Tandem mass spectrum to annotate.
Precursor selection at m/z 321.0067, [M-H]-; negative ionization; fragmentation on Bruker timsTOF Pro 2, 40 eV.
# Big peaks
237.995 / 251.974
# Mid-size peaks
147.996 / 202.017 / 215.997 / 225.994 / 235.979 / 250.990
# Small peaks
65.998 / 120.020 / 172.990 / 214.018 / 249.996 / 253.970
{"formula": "C12H8Cl2N6O", "smiles": "O=C(Nc1cc(-c2cc(Cl)cc(Cl)c2)[nH]n1)c1c[nH]nn1"}
